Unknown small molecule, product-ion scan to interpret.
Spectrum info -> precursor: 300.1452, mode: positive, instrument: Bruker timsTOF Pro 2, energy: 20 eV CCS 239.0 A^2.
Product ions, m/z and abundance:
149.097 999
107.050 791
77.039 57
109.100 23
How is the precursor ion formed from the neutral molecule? [M+H]+. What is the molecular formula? C15H17N5O2. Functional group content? benzene ring, pyrazole. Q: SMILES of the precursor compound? CCCOc1ccc(Cn2nnc3c(cnn3C)c2=O)cc1.
